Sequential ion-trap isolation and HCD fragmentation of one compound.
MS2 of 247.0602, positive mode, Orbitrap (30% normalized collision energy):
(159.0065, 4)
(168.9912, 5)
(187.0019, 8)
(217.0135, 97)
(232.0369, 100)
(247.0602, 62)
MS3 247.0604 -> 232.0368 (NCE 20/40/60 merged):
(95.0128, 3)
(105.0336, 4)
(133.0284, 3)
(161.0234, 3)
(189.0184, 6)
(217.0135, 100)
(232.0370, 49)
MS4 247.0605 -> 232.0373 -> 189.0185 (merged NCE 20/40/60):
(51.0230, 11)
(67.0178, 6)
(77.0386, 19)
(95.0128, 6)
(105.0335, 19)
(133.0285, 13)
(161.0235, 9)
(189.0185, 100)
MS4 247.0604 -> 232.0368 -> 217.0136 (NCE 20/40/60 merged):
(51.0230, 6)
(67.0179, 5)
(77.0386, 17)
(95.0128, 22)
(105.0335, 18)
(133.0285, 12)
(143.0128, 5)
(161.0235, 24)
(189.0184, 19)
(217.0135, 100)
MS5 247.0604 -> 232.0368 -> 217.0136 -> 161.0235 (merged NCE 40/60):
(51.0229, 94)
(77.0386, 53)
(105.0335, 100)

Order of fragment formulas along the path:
C13H11O5+ -(CH3)-> C12H8O5+ -(C2H3O)-> C10H5O4+
C13H11O5+ -(CH3)-> C12H8O5+ -(CH3)-> C11H5O5+ -(C2O2)-> C9H5O3+
{"adduct": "[M+H]+", "formula": "C13H10O5", "class": "Furanocoumarins", "name": "Isopimpinellin", "smiles": "COc1c2ccoc2c(OC)c2oc(=O)ccc12"}
